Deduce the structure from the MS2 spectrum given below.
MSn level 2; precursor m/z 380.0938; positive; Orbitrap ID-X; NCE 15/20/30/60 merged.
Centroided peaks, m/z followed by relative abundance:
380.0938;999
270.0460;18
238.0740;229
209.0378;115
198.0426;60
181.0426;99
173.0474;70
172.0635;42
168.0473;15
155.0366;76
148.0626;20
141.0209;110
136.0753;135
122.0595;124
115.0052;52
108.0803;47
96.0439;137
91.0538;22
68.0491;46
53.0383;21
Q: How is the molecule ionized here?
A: [M+H]+
Q: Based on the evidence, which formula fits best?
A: C16H18ClN5O2S
Q: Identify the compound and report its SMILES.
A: S1CC(CC(=O)N2CC(Cn3cc(Cl)cn3)C2)n2c1ncc(C)c2=O
